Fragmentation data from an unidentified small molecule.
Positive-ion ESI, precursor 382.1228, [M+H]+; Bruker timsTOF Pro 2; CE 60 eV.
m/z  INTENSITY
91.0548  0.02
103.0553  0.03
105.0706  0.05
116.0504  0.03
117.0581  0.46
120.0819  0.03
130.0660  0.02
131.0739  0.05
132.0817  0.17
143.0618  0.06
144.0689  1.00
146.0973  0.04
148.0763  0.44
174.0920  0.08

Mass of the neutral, [M+H]+ basis: 382.1228 - 1.0073 = 381.1155 Da
Formula: C20H19N3O3S, +2.1 ppm, RDBE 13 (one of 127 candidates at 10 ppm).
The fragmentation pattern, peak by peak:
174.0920 C11H12NO+, loss of C9H8N2O2S
148.0763 C9H10NO+, loss of C11H10N2O2S
146.0973 C10H12N+, loss of C10H8N2O3S
144.0689 C9H8N2+, loss of C11H12NO3S
143.0618 C9H7N2+, loss of C11H13NO3S
132.0817 C9H10N+, loss of C11H10N2O3S
131.0739 C9H9N+, loss of C11H11N2O3S
117.0581 C8H7N+, loss of C12H13N2O3S
116.0504 C8H6N+, loss of C12H14N2O3S
The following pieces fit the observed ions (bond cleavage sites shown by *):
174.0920 *c1ccc2c(c1)CC(C)N2C(C)=O
144.0689 *Nc1cccc2cccnc12
143.0618 *Nc1cccc2cccnc12
132.0817 *c1ccc2c(c1)CC(C)N2*
Our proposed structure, CC(=O)N1c2ccc(S(=O)(=O)Nc3cccc4cccnc34)cc2CC1C, matches the formula C20H19N3O3S.
